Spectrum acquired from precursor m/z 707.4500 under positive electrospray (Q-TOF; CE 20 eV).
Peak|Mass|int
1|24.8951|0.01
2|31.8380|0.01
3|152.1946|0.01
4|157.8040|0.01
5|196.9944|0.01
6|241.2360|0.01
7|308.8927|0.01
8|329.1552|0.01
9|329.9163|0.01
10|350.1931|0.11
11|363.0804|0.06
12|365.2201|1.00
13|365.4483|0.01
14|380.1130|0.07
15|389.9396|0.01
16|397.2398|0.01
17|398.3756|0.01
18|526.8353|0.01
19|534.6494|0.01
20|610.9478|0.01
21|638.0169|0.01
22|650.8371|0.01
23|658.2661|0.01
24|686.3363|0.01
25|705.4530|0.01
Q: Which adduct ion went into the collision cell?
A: [2M+Na]+
Q: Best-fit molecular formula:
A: C21H30N2O2
Q: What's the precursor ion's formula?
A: C42H60N4NaO4+
